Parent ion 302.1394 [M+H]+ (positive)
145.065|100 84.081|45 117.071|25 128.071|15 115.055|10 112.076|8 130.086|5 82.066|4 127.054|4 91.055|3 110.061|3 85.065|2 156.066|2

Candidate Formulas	C18H15N5 (-2.1 ppm), C17H19NO4 (+2.4 ppm), C15H24FNS2 (-4.3 ppm); 31 CHNOPSFCl formulas within 10 ppm
Formula	C17H19NO4
Precursor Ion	C17H20NO4+
Fragments	145.065 C10H9O+; 130.086 C6H12NO2+; 128.071 C6H10NO2+; 117.071 C9H9+; 115.055 C9H7+; 112.076 C6H10NO+; 84.081 C5H10N+; 82.066 C5H8N+
Smiles	CC(C(=O)N1CCC(C)(C(=O)O)C1)c1cc2ccccc2o1
Instrument	Bruker timsTOF Pro 2
Collision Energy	40 eV
Ccs	171.3
